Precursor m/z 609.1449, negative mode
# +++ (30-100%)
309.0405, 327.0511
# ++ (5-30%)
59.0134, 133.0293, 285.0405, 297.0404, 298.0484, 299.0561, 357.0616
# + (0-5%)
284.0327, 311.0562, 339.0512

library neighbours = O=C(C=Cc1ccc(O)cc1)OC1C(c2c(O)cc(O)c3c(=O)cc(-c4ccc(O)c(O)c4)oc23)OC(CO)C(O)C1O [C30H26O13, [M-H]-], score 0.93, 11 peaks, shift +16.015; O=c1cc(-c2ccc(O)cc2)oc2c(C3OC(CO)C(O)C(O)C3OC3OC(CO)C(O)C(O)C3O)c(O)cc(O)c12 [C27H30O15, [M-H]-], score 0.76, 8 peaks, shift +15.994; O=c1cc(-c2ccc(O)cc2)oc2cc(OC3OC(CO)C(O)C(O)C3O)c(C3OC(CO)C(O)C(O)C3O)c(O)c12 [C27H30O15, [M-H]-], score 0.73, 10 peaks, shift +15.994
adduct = [M-H]-
candidate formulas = C27H30O16 (-2.0 ppm), C27H26F4N4O6S (+2.1 ppm), C26H28ClF5N2O7 (+2.7 ppm); 508 CHNOPSFCl formulas within 5 ppm
formula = C27H30O16
precursor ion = C27H29O16-
fragments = 357.0616 C18H13O8-; 327.0511 C17H11O7-; 309.0405 C17H9O6-; 299.0561 C16H11O6-; 298.0484 C16H10O6-; 297.0404 C16H9O6-; 285.0405 C15H9O6-; 59.0134 C2H3O2-
class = Flavonoids
groups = phenol; alcohol; glycoside; benzene ring
name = 2''-O-beta-L-galactopyranosylorientin
smiles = C1(CO)OC(c2c(O)cc(O)c3c(=O)cc(-c4ccc(O)c(O)c4)oc23)C(OC2OC(CO)C(O)C(O)C2O)C(O)C1O
main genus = Trollius
instrument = Orbitrap ID-X
collision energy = NCE 60
